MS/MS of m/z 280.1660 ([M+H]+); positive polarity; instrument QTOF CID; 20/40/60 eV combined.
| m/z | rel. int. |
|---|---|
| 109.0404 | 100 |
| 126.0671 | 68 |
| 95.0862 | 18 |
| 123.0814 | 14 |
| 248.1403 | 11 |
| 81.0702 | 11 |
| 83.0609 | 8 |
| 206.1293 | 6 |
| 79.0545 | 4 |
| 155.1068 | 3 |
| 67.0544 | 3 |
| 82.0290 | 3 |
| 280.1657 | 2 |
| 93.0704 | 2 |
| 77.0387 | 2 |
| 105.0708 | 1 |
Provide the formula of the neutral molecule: C14H21N3O3
Connectivity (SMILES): COC(=O)CC1(NC(=O)c2cnn(C)c2)CCCCC1
